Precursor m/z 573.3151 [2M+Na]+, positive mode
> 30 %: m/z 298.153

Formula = C15H21N3O2
Rdbe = 7
Instrument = Bruker timsTOF Pro 2
Collision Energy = 20 eV
Ccs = 238.3
